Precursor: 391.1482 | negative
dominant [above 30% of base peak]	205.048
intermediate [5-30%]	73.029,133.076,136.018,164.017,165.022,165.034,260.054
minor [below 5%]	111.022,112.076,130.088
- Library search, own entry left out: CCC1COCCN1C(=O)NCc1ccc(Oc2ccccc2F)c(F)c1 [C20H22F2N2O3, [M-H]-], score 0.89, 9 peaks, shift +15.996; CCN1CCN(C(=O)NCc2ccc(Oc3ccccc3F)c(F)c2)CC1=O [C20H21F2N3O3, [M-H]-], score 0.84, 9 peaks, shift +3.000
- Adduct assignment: [M-H]-
- Possible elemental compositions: C20H22F2N2O4 (+1.8 ppm), C25H25ClO2 (+3.0 ppm), C15H25FN4O5S (+6.4 ppm), C17H32ClF3S2 (-8.0 ppm), C19H30ClFO3S (-8.5 ppm); 132 CHNOPSFCl formulas within 10 ppm
- Formula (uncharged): C20H22F2N2O4
- Write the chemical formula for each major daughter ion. 260.054 C14H8F2NO2-, 205.048 C12H7F2O-, 165.034 C12H5O-, 130.088 C6H12NO2-, 73.029 C3H5O2-
- Rings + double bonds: 10
- Which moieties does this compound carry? methoxy; urea; benzene ring; morpholine; aryl fluoride
- What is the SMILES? COCC1CN(C(=O)NCc2ccc(Oc3ccccc3F)c(F)c2)CCO1
- Which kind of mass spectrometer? Bruker timsTOF Pro 2
- CE: 40 eV
- Collision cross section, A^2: 200.0
